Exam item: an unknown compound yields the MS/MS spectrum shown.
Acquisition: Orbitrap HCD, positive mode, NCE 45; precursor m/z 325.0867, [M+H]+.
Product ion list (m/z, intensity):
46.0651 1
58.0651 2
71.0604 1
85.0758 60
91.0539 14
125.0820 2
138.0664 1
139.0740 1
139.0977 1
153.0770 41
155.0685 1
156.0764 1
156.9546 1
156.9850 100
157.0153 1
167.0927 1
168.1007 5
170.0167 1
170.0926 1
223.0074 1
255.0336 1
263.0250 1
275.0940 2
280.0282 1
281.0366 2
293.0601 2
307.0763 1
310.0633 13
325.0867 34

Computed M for [M+H]+: 325.0867 - 1.0073 = 324.0794
Of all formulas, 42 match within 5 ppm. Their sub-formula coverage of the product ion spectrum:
C9H11F3N6O4 +0.1 ppm, 99%
C14H14ClFN4O2 +1.5 ppm, 100%
C13H14FN4O3P +2.1 ppm, 100%
Tie-break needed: C14H14ClFN4O2 = C13H14FN4O3P on fragment coverage. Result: C14H14ClFN4O2 (+1.5 ppm, RDBE 9).
Diagnostic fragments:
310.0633 C13H12ClFN4O2+, loss of a methyl radical (CH3)
168.1007 C7H12N4O+, loss of C7H3ClFO
156.9850 C7H3ClFO+, loss of C7H12N4O
153.0770 C6H9N4O+, loss of C8H6ClFO
Structure: O=C(Nc1cnc(OC)nc1N(C)C)c1ccc(F)cc1Cl (C14H14ClFN4O2).
